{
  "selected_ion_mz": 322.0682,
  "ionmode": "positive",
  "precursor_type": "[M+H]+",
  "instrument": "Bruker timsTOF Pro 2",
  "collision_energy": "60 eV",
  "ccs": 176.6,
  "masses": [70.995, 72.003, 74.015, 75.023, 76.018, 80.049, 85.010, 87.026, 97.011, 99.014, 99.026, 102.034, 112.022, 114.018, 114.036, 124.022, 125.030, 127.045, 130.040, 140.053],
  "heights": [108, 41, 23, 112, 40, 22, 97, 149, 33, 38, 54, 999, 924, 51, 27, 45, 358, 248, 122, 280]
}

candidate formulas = C14H15N3O2S2 (+1.1 ppm), C8H18Cl2FN5OS (+5.0 ppm), C9H17ClFNO8 (-5.4 ppm), C7H15F3N5O2PS (-8.4 ppm); 75 CHNOPSFCl formulas within 10 ppm
formula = C14H15N3O2S2
smiles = CCc1cnc(CCNS(=O)(=O)c2cccc(C#N)c2)s1
